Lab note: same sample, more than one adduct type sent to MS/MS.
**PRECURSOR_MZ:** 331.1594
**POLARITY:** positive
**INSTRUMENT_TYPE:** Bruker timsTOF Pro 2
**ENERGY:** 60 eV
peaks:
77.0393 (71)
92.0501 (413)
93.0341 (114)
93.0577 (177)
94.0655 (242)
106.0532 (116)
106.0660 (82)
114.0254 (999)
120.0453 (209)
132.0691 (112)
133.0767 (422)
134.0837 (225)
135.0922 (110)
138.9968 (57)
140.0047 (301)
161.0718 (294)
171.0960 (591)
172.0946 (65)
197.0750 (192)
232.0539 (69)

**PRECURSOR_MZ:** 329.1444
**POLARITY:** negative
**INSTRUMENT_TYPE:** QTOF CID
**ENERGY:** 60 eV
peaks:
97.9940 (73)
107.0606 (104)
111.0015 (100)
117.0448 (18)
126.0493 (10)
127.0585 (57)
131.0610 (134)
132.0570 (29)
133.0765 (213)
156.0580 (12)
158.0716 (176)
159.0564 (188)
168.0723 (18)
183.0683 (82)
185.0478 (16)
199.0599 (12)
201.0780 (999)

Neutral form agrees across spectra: 330.1521 from 331.1594 as [M+H]+, 330.1517 from 329.1444 as [M-H]-.
Formula	C17H22N4OS
Fragments	from the [M-H]- precursor, 159.0564 C9H7N2O-; 158.0716 C9H8N3-; 133.0765 C8H9N2-; 131.0610 C8H7N2-; 107.0606 C6H7N2-
Smiles	C1(c2nc(C)ncc2C(=O)Nc2nc(CC(C)(C)C)cs2)CC1
Name	4-cyclopropyl-N-[4-(2,2-dimethylpropyl)-1,3-thiazol-2-yl]-2-methylpyrimidine-5-carboxamide
